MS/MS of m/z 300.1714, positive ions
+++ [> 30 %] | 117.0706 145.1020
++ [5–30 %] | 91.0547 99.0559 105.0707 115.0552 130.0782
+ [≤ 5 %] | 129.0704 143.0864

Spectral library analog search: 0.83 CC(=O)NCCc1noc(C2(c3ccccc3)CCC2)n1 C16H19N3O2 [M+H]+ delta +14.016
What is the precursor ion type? [M+H]+
Monoisotopic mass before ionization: 299.1634
Neutral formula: C17H21N3O2
PRECURSOR_FORMULA: C17H22N3O2+
Groups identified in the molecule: amide; benzene ring
Suggested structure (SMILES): CCc1nnc(CNC(=O)C2(c3ccccc3C)CCC2)o1
Identified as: N-[(5-ethyl-1,3,4-oxadiazol-2-yl)methyl]-1-(2-methylphenyl)cyclobutane-1-carboxamide
Which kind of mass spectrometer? Bruker timsTOF Pro 2
CE: 40 eV
Collision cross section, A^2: 172.9
